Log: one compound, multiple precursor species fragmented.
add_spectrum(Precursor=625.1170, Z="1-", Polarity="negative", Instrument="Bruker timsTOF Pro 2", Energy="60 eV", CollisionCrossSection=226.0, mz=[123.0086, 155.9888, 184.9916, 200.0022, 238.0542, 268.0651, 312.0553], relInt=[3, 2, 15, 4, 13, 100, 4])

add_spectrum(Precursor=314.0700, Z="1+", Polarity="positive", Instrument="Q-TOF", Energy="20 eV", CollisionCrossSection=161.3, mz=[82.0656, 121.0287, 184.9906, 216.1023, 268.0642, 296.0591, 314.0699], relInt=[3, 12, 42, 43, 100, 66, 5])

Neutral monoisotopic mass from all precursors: 313.0621 from 625.1170 as [2M-H]-; 313.0627 from 314.0700 as [M+H]+.
{"formula": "C13H15NO6S", "fragments": "from the [M+H]+ precursor, 296.0591 C13H14NO5S+; 268.0642 C12H14NO4S+; 184.9906 C7H5O4S+; 121.0287 C7H5O2+", "smiles": "CC1CN(S(=O)(=O)c2cccc3c2OCO3)CC1C(=O)O"}
